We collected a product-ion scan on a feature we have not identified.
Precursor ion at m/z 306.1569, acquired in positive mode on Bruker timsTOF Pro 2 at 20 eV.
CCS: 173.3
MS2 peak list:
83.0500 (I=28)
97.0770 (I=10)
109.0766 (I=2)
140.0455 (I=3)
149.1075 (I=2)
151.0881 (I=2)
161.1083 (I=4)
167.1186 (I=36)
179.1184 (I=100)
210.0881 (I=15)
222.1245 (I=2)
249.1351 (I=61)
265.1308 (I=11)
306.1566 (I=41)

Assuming [M+H]+, subtracting the adduct gives 306.1569 - 1.0073 = 305.1496 Da for the neutral.
Within 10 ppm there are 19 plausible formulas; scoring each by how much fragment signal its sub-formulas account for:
C11H20FN5O4 -1.0 ppm, 92%
C14H19N5O3 +2.7 ppm, 100%
C12H21F2N5S +3.4 ppm, 100%
C9H20ClN9O +5.5 ppm, 100%
Fragment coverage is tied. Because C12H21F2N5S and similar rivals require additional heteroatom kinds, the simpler C14H19N5O3 is chosen (+2.7 ppm; RDBE 8).
Fragment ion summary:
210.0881 C9H12N3O3+, loss of C5H8N2
179.1184 C10H15N2O+, loss of C4H5N3O2
167.1186 C9H15N2O+, loss of C5H5N3O2
161.1083 C10H13N2+, loss of C4H7N3O3
97.0770 C5H9N2+, loss of C9H11N3O3
83.0500 C5H7O+, loss of C9H13N5O2
Give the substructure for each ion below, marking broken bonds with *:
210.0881 *C1OCCC1CNC(=O)c1nonc1C
179.1184 *CC1CCOC1c1cnn(CC)c1
167.1186 *C1CCOC1c1cnn(CC)c1
97.0770 *c1cnn(CC)c1
Hence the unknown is CCn1cc(C2OCCC2CNC(=O)c2nonc2C)cn1, corresponding to C14H19N5O3.
